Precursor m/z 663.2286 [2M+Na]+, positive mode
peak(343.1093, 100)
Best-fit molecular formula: C16H20N2O3S. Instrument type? Bruker timsTOF Pro 2. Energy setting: stepped 20/40/60 eV. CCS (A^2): 257.7.
